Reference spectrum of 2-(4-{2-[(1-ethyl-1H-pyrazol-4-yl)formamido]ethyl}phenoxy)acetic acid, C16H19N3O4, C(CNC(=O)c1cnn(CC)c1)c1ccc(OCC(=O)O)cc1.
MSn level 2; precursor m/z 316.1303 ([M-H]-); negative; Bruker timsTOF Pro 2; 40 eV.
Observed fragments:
mz 95.062; int 11 / mz 103.055; int 3 / mz 106.043; int 4 / mz 119.050; int 6 / mz 136.076; int 4 / mz 138.067; int 78 / mz 162.056; int 3 / mz 230.094; int 10 / mz 258.125; int 100
CCS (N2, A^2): 170.6
